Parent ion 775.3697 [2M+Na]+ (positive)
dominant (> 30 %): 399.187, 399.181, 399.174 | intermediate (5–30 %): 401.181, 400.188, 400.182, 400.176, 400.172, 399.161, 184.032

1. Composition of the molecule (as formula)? C22H24N4O2
2. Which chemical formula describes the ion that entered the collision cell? C44H48N8NaO4+
3. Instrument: Bruker timsTOF Pro 2
4. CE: 60 eV
5. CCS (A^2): 274.9
